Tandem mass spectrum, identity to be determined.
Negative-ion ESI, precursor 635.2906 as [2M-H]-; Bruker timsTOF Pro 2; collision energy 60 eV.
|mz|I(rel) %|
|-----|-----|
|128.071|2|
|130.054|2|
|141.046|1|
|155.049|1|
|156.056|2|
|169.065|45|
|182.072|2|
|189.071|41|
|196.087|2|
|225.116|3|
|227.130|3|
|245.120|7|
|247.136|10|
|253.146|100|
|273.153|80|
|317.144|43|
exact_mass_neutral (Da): 318.1492
Formula: C16H19FN4O2
Translate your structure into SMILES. CCC(C(=O)O)N1CCn2c(Cc3ccccc3F)nnc2C1
Compound: 2-{3-[(2-fluorophenyl)methyl]-5H,6H,7H,8H-[1,2,4]triazolo[4,3-a]pyrazin-7-yl}butanoic acid
